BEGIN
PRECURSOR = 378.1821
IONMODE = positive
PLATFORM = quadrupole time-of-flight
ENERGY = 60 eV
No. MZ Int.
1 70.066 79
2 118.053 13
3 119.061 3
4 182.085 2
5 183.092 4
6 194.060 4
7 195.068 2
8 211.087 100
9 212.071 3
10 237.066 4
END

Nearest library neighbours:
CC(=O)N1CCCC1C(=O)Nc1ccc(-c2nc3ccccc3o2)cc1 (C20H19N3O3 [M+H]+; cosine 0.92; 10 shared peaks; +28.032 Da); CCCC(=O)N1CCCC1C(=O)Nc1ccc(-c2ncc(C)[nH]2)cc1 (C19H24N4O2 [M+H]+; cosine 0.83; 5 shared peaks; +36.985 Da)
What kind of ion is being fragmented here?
[M+H]+
Deduce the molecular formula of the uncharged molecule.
C22H23N3O3
Write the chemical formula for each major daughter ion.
237.066 C14H9N2O2+, 211.087 C13H11N2O+, 194.060 C13H8NO+, 183.092 C12H11N2+, 70.066 C4H8N+
Are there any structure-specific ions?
70.066 = pyrrolinium (proline/pyrrolidine immonium)
SMILES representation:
C1CC(C(=O)Nc2ccc(-c3nc4ccccc4o3)cc2)N(C(=O)CCC)C1
